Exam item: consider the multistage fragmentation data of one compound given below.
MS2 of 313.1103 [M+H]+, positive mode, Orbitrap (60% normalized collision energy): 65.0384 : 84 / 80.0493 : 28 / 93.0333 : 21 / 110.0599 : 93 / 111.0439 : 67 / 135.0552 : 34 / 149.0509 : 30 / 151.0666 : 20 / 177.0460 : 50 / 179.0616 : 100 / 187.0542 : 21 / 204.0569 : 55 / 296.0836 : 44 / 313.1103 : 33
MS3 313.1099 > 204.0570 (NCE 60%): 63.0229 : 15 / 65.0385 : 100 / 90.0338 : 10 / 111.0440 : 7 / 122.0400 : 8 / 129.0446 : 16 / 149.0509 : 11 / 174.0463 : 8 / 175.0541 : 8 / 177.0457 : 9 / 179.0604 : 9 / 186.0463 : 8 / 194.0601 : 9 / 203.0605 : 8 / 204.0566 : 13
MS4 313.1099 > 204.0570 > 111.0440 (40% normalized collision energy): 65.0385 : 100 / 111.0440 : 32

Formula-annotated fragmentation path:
C16H14FN4O2+ -(C6H7NO)-> C10H7FN3O+
Formula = C16H13FN4O2
Smiles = Oc1cccc(Nc2ncc(F)c(Nc3cccc(O)c3)n2)c1
